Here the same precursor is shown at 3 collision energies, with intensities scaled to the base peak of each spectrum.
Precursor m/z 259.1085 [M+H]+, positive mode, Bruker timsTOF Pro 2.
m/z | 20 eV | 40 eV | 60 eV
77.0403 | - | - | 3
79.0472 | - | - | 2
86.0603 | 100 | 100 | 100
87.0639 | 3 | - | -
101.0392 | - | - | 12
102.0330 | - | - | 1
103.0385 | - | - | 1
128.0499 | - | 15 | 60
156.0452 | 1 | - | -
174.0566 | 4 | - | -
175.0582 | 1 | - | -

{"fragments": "128.0499 C9H6N+; 86.0603 C4H8NO+", "formula": "C14H14N2O3", "smiles": "NC(=O)CCCOC(=O)c1nccc2ccccc12"}
